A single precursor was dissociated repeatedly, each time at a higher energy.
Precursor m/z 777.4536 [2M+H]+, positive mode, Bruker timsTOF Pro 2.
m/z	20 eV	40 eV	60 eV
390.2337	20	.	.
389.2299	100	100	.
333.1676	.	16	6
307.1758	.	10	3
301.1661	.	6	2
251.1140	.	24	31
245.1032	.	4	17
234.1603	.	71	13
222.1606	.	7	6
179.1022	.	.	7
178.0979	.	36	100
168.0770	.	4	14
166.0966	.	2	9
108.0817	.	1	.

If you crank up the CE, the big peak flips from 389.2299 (C19H29N6O3+) to 178.0979 (C9H12N3O+).
fragments	389.2299 C19H29N6O3+, 333.1676 C15H21N6O3+, 307.1758 C15H23N4O3+, 251.1140 C11H15N4O3+, 245.1032 C12H13N4O2+, 234.1603 C13H20N3O+, 178.0979 C9H12N3O+, 168.0770 C7H10N3O2+
formula	C19H28N6O3
smiles	Cn1cc(C2C(CNc3cc(=O)n(C)c(=O)n3C)CC(=O)N2C(C)(C)C)cn1
